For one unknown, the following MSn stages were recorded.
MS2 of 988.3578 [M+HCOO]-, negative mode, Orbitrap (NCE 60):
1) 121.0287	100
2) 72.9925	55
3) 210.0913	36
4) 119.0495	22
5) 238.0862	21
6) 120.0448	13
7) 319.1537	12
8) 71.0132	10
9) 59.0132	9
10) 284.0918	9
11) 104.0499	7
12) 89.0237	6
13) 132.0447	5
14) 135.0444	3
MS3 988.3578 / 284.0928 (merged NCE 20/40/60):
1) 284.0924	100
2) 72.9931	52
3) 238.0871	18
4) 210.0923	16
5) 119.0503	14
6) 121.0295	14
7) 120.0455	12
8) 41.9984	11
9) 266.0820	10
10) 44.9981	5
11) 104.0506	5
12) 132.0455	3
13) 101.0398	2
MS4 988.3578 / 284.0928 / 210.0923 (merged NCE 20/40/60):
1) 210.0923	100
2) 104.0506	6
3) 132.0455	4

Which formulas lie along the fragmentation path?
C51H58NO19-, minus C35H44O15 gives C16H14NO4-, minus C2H2O3 gives C14H12NO-
- Which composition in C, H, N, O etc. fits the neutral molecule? C50H57NO17
- How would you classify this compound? Lipids and lipid-like molecules / Prenol lipids
- Name: 10-Deacetyl-7-xylosyl Paclitaxel
- Resolved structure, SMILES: c1(C(=O)NC(c2ccccc2)C(O)C(=O)OC2CC3(O)C(OC(=O)c4ccccc4)C4C5(OC(C)=O)COC5CC(OC5OCC(O)C(O)C5O)C4(C)C(=O)C(O)C(=C2C)C3(C)C)ccccc1
